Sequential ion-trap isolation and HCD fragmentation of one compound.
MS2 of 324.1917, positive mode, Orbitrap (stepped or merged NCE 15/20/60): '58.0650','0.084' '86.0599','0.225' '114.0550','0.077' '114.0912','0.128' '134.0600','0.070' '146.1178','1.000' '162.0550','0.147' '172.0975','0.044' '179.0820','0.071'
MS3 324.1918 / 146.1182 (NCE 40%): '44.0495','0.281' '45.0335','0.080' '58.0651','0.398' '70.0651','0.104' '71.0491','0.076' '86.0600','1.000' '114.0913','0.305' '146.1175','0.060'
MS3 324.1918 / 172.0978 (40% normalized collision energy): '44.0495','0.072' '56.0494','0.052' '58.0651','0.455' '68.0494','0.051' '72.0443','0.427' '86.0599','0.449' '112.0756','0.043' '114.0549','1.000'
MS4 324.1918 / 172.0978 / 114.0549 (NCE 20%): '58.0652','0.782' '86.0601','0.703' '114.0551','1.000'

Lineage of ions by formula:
C16H26N3O4+, minus C9H10N2O2 gives C7H16NO2+
C16H26N3O4+, minus C8H12N2O gives C8H14NO3+, minus C3H6O gives C5H8NO2+
adduct	[M+H]+
formula	C16H25N3O4
smiles	CCc1c(C(=O)N2CCOCC2CCOC)[nH]c(C)c1C(N)=O
